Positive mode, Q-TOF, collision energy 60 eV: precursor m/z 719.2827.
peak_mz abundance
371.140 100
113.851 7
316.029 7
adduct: [2M+Na]+
formula: C18H21FN2O4
